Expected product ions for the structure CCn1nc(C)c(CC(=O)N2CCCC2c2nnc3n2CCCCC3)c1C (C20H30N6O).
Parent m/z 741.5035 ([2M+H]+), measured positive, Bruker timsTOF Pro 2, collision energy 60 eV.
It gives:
large (30-100%)	138.1030 207.1609 371.2564
medium (5-30%)	137.1075 165.1028 190.1339 234.1612
CCS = 267.0
